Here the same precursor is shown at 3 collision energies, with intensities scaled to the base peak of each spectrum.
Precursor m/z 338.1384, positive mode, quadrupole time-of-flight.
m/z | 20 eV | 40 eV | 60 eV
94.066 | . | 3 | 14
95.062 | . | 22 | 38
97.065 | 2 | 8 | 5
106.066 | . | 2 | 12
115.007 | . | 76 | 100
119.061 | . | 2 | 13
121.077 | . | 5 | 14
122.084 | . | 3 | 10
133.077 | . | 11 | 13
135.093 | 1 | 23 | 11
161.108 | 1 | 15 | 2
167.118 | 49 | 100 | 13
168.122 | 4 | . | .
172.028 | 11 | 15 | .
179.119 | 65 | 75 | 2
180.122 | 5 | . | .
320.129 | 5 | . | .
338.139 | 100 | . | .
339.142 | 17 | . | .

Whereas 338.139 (C15H21ClN5O2+) is the most intense fragment under gentle conditions, 115.007 (C4H4ClN2+) prevails under harsh ones.
{"adduct": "[M+H]+", "fragments": "172.028 C6H7ClN3O+, 167.118 C9H15N2O+, 161.108 C10H13N2+, 135.093 C8H11N2+, 133.077 C8H9N2+, 121.077 C7H9N2+, 119.061 C7H7N2+, 115.007 C4H4ClN2+", "formula": "C15H20ClN5O2", "name": "2-(4-chloro-1H-pyrazol-1-yl)-N-{[(2R,3S)-2-(1-methyl-1H-pyrazol-5-yl)oxan-3-yl]methyl}acetamide", "smiles": "Cn1nccc1C1OCCCC1CNC(=O)Cn1cc(Cl)cn1"}
